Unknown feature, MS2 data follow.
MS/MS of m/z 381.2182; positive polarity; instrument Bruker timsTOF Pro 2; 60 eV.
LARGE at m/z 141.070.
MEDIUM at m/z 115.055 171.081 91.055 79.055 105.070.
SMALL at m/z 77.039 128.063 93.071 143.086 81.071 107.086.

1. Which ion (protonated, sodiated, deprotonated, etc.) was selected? [M+H]+
2. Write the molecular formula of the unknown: C23H28N2O3
3. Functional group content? methoxy, urea, benzene ring
4. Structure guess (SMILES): COc1ccc2ccccc2c1CNC(=O)N1CC2(CCOCC2)C1C1CC1
5. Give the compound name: 1-cyclopropyl-N-[(2-methoxynaphthalen-1-yl)methyl]-7-oxa-2-azaspiro[3.5]nonane-2-carboxamide
